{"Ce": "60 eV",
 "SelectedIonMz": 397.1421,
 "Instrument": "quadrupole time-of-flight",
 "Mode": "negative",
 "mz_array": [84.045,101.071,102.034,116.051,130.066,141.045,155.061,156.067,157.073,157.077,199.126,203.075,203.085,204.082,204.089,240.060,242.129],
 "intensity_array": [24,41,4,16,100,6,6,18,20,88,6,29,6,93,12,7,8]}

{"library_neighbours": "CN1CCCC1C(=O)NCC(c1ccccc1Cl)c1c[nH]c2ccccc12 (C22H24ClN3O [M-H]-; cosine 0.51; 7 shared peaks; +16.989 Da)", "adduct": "[M-H]-", "candidate_formulas": "C22H26N2OS2 (+1.8 ppm), C21H23ClN4O2 (-4.0 ppm), C19H22N6O2S (-7.8 ppm); 143 CHNOPSFCl formulas within 10 ppm", "formula": "C21H23ClN4O2", "smiles": "c1cccc2c(C(CNC(=O)CCCNC(N)=O)c3ccccc3Cl)c[nH]c12"}
